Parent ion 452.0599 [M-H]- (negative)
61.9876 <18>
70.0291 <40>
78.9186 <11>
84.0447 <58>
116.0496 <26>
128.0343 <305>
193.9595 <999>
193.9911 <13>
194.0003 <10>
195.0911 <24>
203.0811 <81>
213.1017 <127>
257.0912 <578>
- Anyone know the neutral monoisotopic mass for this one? 453.0688
- what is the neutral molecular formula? C22H20BrN3O3
- Formula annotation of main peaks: 257.0912 C14H13N2O3-, 213.1017 C13H13N2O-, 203.0811 C11H11N2O2-, 193.9595 C8H5BrN-, 128.0343 C5H6NO3-
- Compound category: Organic acids and derivatives / Carboxylic acids and derivatives
- Translate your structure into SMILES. O=C(CCn1ccc2ccc(Br)cc21)NC(Cc1c[nH]c2ccccc12)C(=O)O
- Instrument: Orbitrap ID-X
- Collision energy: NCE 30%
